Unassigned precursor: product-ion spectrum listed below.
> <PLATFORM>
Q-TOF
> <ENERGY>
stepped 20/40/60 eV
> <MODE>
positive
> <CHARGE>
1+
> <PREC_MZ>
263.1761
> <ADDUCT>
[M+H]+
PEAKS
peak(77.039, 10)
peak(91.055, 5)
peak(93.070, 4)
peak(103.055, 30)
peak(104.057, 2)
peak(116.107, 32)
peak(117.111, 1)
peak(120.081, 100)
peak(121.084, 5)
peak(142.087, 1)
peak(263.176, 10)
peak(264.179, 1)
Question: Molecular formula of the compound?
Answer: C15H22N2O2
Question: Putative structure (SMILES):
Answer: CCC1CN(C(=O)C(N)Cc2ccccc2)CCO1
